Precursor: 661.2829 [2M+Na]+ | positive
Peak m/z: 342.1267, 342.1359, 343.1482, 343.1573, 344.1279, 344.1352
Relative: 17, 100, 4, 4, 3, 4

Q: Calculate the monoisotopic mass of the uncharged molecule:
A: 319.1467
Q: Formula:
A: C15H21N5OS
Q: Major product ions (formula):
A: 342.1359 C15H21N5NaOS+
Q: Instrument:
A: Bruker timsTOF Pro 2
Q: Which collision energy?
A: 40 eV
Q: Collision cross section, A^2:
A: 250.8
